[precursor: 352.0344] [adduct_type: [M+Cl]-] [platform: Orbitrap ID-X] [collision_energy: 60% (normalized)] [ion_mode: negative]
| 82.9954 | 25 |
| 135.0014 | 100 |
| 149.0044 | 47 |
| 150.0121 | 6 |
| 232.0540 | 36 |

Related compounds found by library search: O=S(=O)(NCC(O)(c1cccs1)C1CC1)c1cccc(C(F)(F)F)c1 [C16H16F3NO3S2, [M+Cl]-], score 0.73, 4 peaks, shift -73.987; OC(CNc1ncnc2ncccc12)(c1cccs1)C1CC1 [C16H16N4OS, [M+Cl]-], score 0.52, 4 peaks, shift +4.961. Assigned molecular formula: C15H15N3OS2. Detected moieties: alcohol, pyridine, thiophene, thiazole. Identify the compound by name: 1-cyclopropyl-2-({[1,3]thiazolo[4,5-c]pyridin-2-yl}amino)-1-(thiophen-2-yl)ethan-1-ol. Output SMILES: OC(CNc1nc2cnccc2s1)(c1cccs1)C1CC1.
